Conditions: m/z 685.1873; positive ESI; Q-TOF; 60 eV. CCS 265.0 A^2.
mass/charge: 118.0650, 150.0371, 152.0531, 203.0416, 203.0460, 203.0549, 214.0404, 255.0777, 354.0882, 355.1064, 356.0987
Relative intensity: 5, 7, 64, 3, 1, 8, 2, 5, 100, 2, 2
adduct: [2M+Na]+
formula: C16H17N3O3S
smiles: Cc1cnc(C(NC(=O)c2ccc(C(=O)O)c(C)n2)C2CC2)s1
